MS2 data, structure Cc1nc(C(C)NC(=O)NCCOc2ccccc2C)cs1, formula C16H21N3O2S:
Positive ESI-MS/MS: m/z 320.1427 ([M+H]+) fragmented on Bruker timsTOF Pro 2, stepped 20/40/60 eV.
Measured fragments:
Big peaks [above 30% of base peak]	126.0378 [C6H8NS+]
Mid-size peaks [5-30%]	85.0113; 143.0643 [C6H11N2S+]; 169.0440 [C7H9N2OS+]
Small peaks [below 5%]	152.1078 [C9H14NO+]
